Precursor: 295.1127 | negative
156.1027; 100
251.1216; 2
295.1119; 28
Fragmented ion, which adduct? [M-H]-. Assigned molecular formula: C14H20N2O3S. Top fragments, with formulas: 156.1027 C8H14NO2-. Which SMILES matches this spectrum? O=C(O)CCC1CCCCN1C(=O)CCc1nccs1. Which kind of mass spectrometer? Bruker timsTOF Pro 2. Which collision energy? 20 eV. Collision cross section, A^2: 173.4.
